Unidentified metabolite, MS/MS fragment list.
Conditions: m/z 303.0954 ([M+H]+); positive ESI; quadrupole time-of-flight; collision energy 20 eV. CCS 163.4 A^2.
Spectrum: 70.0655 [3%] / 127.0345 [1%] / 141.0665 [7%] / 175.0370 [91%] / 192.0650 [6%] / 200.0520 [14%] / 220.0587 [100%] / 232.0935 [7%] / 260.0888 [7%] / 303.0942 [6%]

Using [M+H]+, the arithmetic 303.0954 - 1.0073 gives 302.0881 Da for M.
Mass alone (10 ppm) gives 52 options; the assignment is C13H13F3N2O3, error +1.0 ppm, RDBE 7.
Here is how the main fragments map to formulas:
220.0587 C9H9F3NO2+, loss of C4H5NO
200.0520 C9H8F2NO2+, loss of C4H6FNO
175.0370 C8H6F3O+, loss of C5H8N2O2
We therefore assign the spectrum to O=C(COc1cccc(C(F)(F)F)c1)NC(=O)NC1CC1, a compound of formula C13H13F3N2O3.
